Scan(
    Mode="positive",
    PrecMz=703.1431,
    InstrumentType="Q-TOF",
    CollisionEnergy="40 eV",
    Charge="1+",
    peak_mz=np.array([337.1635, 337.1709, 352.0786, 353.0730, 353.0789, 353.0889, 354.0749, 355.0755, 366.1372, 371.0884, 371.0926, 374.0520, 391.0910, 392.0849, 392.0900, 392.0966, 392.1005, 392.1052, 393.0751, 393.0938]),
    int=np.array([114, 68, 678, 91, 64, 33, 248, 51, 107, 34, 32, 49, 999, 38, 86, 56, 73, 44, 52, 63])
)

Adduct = [2M+H]+
Neutral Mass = 351.0696
Formula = C17H18ClNO3S
Rdbe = 9
Groups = amide; sulfone; benzene ring; aryl chloride
Smiles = CN(Cc1cccc(Cl)c1)C(=O)c1ccc(CS(C)(=O)=O)cc1
